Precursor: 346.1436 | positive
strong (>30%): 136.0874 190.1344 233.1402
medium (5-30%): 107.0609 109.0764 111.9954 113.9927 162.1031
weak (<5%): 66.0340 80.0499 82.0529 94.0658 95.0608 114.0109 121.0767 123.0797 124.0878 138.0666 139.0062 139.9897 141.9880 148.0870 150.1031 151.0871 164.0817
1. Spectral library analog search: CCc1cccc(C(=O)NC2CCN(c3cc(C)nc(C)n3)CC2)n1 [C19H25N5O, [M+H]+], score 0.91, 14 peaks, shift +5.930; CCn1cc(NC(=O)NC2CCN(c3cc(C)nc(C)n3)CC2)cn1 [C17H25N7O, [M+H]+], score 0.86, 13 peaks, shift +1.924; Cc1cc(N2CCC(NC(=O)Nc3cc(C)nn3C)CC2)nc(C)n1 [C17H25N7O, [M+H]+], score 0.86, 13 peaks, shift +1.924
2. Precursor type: [M+H]+
3. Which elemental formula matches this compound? C17H20ClN5O
4. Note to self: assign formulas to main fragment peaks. 233.1402 C12H17N4O+, 190.1344 C11H16N3+, 136.0874 C7H10N3+
5. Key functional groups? amide; pyridine; piperidine; pyrimidine; aryl chloride
6. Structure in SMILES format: c1cc(Cl)cnc1C(=O)NC1CCN(c2cc(C)nc(C)n2)CC1
7. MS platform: Bruker timsTOF Pro 2
8. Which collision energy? 60 eV
9. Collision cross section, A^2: 191.3
